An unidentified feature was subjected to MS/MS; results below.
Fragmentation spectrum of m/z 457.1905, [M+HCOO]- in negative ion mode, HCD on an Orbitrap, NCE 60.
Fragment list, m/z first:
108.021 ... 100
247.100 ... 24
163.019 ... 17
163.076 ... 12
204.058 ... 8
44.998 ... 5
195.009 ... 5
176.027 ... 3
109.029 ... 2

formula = C24H29ClN2O2
smiles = CC(C)(Cc1c[nH]c2ccc(Cl)cc12)NCCOc1ccccc1OCC1CC1
